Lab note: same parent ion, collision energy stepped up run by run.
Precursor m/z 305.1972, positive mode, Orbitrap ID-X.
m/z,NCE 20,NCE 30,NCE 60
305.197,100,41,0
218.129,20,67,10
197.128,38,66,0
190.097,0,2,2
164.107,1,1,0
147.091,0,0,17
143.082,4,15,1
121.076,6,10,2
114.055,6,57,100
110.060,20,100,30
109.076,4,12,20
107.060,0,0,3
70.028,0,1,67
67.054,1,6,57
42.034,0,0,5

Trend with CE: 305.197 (C16H25N4O2+) dominant early, 114.055 (C5H8NO2+) dominant late.
Q: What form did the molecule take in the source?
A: [M+H]+
Q: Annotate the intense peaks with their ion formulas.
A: 218.129 C12H16N3O+; 197.128 C10H17N2O2+; 147.091 C9H11N2+; 143.082 C6H11N2O2+; 114.055 C5H8NO2+; 110.060 C6H8NO+; 109.076 C6H9N2+; 70.028 C3H4NO+
Q: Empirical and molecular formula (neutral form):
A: C16H24N4O2
Q: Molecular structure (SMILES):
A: CN(c1ccccn1)C1CCN(C(=O)N2CCOCC2)CC1
Q: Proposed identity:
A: N-methyl-N-[1-(morpholine-4-carbonyl)piperidin-4-yl]pyridin-2-amine
